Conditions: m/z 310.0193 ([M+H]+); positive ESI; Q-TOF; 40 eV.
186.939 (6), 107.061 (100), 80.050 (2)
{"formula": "C12H12BrN3O2", "precursor_ion": "C12H13BrN3O2+", "fragments": "186.939 C6H4BrO2+; 107.061 C6H7N2+", "smiles": "Cc1cc(Br)oc1C(=O)NCCc1ccnnc1"}
